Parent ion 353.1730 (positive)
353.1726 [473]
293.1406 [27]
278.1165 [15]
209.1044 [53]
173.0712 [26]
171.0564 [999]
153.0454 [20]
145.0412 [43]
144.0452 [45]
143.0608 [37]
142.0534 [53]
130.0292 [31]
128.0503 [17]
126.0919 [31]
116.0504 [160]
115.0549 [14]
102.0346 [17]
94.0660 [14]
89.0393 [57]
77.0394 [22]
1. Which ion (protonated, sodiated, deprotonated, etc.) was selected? [M+H]+
2. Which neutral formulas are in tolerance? C16H33O2PS2 (-0.7 ppm), C18H20N6O2 (+2.7 ppm), C12H22F2N6O4 (-3.8 ppm), C15H24ClF3N4 (+4.4 ppm), C9H23F3N6O5 (-7.0 ppm); 56 CHNOPSFCl formulas within 10 ppm
3. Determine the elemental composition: C18H20N6O2
4. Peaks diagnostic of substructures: 77.0394 = phenyl
5. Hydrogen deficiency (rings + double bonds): 12
6. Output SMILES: COC1CN(C(=O)c2ccnn2-c2ccccc2)CC1c1cn(C)nn1
7. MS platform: Bruker timsTOF Pro 2
8. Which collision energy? stepped 20/40/60 eV
9. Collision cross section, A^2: 179.1
